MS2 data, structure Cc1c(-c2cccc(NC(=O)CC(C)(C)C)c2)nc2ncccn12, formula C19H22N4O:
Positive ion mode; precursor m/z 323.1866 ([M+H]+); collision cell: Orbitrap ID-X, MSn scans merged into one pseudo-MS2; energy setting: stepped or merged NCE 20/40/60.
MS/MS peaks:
strong (>30%): 225.114 210.090 130.065
medium (5-30%): 265.108 249.114 323.186 224.106 237.113 208.087 267.124 209.095 103.054 77.038 209.082 120.081 131.060
